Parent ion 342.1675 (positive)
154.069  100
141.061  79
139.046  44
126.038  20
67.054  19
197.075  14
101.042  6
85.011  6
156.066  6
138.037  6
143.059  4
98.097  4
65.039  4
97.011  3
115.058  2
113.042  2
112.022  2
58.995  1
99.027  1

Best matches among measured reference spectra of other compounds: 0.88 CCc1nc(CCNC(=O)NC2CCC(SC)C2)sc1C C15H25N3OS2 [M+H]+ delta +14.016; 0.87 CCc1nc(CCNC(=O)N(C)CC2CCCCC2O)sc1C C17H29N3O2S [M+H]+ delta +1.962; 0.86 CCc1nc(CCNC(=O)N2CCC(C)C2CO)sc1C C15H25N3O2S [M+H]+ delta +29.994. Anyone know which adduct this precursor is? [M+H]+. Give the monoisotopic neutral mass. 341.1596. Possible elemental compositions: C16H27N3OS2 (+2.0 ppm), C11H22F3N7S (-2.1 ppm), C10H25Cl2N9 (-2.3 ppm), C12H27N3O6S (-5.4 ppm); 42 CHNOPSFCl formulas within 10 ppm. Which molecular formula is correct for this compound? C16H27N3OS2. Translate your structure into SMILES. CCc1nc(CCNC(=O)N(C)C2CCC(SC)C2)sc1C. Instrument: Bruker timsTOF Pro 2. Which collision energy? 60 eV. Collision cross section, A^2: 182.9.
